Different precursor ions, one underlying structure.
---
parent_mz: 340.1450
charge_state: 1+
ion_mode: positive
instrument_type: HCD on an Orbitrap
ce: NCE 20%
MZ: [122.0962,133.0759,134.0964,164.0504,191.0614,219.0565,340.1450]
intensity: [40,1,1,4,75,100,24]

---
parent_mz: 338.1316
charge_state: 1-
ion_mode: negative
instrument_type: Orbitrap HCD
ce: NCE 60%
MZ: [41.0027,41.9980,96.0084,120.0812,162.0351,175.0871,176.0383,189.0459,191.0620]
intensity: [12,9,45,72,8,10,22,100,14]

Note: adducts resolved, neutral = 339.1377 from 340.1450 as [M+H]+, 339.1389 from 338.1316 as [M-H]-.
What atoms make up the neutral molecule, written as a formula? C19H18FN3O2
Identify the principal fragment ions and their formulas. from the [M+H]+ precursor, 219.0565 C11H8FN2O2+; 191.0614 C10H8FN2O+; 122.0962 C8H12N+
Proposed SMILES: Cc1ccc(C)c(NC(=O)Cn2[nH]c(-c3ccc(F)cc3)cc2=O)c1
So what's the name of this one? N-(2,5-DIMETHYLPHENYL)-2-[3-(4-FLUOROPHENYL)-5-OXO-2,5-DIHYDRO-1H-PYRAZOL-1-YL]ACETAMIDE
